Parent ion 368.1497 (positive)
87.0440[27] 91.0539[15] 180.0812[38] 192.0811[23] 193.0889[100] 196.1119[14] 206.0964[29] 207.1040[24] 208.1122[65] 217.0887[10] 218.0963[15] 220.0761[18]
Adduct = [M+H]+
Formula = C21H21NO5
Precursor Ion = C21H22NO5+
Fragments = 208.1122 C15H14N+, 193.0889 C14H11N+, 180.0812 C13H10N+
Smiles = O=C(OCC(=O)N1c2ccccc2CCc2ccccc21)C1COCCO1
Instrument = Bruker timsTOF Pro 2
Collision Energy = 60 eV
Ccs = 182.5
